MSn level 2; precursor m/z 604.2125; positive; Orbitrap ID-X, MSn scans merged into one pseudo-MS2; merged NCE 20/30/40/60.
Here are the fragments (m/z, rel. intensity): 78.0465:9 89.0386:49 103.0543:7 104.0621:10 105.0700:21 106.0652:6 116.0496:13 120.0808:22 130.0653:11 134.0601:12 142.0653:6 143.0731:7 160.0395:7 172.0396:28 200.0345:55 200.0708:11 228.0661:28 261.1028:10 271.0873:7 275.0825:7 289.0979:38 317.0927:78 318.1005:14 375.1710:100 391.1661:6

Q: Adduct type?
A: [M+H]+
Q: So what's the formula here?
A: C32H33N3O7S
Q: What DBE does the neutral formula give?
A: 18
Q: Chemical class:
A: Organoheterocyclic compounds > Quinolines and derivatives > Pyrroloquinolines
Q: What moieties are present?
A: amide, lactam, methoxy, sulfonamide, benzene ring, pyridine
Q: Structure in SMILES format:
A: CCOc1c2c(c(OCC)c3ncccc13)CN(c1ccc(CS(=O)(=O)NC(=O)Cc3ccccc3OC)cc1C)C2=O
